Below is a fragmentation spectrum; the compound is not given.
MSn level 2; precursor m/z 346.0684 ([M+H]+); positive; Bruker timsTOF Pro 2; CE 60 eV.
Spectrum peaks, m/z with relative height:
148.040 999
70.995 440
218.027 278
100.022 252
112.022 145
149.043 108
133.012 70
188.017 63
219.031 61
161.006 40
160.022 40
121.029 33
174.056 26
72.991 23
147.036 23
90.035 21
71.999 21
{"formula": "C16H15N3O2S2", "smiles": "c1csc(CCNCc2csc(-c3ccc4c(c3)OCO4)n2)n1"}
